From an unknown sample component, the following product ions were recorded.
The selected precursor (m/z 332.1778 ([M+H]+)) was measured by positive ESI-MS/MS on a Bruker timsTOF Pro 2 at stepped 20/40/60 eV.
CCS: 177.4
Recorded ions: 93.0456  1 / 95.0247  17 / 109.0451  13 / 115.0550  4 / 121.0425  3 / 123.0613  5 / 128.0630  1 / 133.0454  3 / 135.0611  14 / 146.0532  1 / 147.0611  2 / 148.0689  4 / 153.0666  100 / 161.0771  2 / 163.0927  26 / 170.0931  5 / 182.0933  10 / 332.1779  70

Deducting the [M+H]+ adduct from the precursor gives 332.1778 - 1.0073 = 331.1705 Da.
Note: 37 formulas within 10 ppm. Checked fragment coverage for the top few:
C15H23F2N3O3 -0.7 ppm, 94%
C11H22FN9S +0.7 ppm, 92%
C8H23F2N9OS -2.7 ppm, 82%
C18H22FN3O2 +2.8 ppm, 99%
C15H26FN3O2S -7.4 ppm, 93%
Formula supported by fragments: C18H22FN3O2, +2.8 ppm, RDBE 9.
Breaking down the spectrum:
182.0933 C8H12N3O2+, loss of C10H11F
170.0931 C7H12N3O2+, loss of C11H11F
163.0927 C11H12F+, loss of C7H11N3O2
153.0666 C7H9N2O2+, loss of C11H14FN
148.0689 C10H9F+, loss of C8H14N3O2
135.0611 C9H8F+, loss of C9H15N3O2
133.0454 C9H6F+, loss of C9H17N3O2
123.0613 C8H8F+, loss of C10H15N3O2
109.0451 C7H6F+, loss of C11H17N3O2; fluorobenzyl
What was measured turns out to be C1(C)CC(c2ccccc2F)N(C(=O)c2ccn(CCOC)n2)C1, i.e. C18H22FN3O2.
